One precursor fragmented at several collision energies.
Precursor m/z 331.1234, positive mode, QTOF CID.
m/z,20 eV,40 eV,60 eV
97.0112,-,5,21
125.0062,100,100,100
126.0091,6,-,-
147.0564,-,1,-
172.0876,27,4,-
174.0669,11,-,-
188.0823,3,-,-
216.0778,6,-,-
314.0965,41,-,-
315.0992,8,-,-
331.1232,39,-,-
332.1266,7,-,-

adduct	[M+H]+
fragments	314.0965 C16H16N3O2S+, 174.0669 C9H8N3O+, 172.0876 C10H10N3+, 125.0062 C6H5OS+, 97.0112 C5H5S+
formula	C16H18N4O2S
smiles	Cc1ccsc1C(=O)N1CCN(c2ncccc2C(N)=O)CC1
name	2-[4-(3-methylthiophene-2-carbonyl)piperazin-1-yl]pyridine-3-carboxamide
